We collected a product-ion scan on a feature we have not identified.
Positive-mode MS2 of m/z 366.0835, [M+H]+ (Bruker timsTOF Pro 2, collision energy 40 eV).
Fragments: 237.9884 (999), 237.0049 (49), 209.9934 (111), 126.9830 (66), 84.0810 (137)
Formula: C14H15ClF3N3O3
Smiles: O=C(NC1CCCCNC1=O)c1cnc(OCC(F)(F)F)c(Cl)c1
Name: 5-chloro-N-(2-oxoazepan-3-yl)-6-(2,2,2-trifluoroethoxy)pyridine-3-carboxamide
